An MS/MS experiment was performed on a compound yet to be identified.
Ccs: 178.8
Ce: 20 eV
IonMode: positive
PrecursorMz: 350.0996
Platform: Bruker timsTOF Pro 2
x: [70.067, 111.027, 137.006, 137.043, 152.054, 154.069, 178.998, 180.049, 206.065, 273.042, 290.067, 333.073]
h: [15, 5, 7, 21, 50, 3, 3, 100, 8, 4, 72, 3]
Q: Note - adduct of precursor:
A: [M+H]+
Q: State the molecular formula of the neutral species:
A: C16H19N3O2S2
Q: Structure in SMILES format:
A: C(C(=O)N1CCCC1c1cccs1)C(NC(N)=O)c1cccs1
